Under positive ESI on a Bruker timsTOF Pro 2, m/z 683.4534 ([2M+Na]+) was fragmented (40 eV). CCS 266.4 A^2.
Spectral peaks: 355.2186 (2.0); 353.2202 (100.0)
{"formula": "C20H30N2O2", "fragments": "353.2202 C20H30N2NaO2+"}
